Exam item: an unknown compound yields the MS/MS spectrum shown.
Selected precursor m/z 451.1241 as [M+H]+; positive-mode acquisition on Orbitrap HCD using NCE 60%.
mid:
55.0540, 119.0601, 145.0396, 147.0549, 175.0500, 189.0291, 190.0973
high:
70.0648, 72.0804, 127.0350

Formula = C20H20F2N4O4S
Smiles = Cc1oc(-c2[nH]ncc2C(=O)N2CCCC2)cc1S(=O)(=O)NCc1cc(F)ccc1F
Name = N-[(2,5-DIFLUOROPHENYL)METHYL]-2-METHYL-5-[4-(PYRROLIDINE-1-CARBONYL)-1H-PYRAZOL-5-YL]FURAN-3-SULFONAMIDE
